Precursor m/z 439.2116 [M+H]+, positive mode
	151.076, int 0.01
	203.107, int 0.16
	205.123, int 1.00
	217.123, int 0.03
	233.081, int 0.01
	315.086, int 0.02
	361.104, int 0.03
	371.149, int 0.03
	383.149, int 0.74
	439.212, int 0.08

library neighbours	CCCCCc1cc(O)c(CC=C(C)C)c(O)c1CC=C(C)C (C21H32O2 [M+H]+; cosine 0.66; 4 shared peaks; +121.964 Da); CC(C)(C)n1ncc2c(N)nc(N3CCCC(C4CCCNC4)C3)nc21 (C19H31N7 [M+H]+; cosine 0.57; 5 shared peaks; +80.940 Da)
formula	C26H30O6
rdbe	12
np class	Shikimates and Phenylpropanoids; Isoflavonoids
smiles	c1(O)cc(OC)c(C2COc3cc(O)c(CC=C(C)C)c(O)c3C2=O)cc1C(C)(C)C=C
name	Tomentosanol A
reported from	Sophora tonkinensis, Sophora tomentosa
instrument	Orbitrap ID-X
collision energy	NCE 20%
